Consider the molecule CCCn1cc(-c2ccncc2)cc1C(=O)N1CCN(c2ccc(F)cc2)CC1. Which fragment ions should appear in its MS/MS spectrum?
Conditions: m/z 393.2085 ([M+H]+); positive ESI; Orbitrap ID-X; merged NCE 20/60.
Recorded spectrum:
Mass | 393.2079 | 213.1022 | 187.1229 | 185.1073 | 171.0552 | 158.0835 | 157.0759 | 143.0601
int | 100 | 18 | 4 | 4 | 47 | 4 | 3 | 4
